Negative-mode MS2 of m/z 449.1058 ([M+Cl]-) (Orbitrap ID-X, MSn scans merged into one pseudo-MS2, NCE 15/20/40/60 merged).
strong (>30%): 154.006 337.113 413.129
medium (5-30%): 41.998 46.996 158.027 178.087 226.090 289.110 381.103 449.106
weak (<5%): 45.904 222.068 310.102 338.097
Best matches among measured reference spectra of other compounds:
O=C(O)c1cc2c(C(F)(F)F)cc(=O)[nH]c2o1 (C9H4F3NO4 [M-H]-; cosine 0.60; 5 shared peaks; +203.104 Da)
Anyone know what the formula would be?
C19H27ClN2O4S
What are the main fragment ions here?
413.129 C19H26ClN2O4S-; 178.087 C10H12NO2-; 154.006 C7H5ClNO-
Class-specific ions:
41.998 = cyanate
Write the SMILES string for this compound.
COC(=O)C(CCSC)NC(=O)C(CC(C)C)NC(=O)c1ccc(Cl)cc1
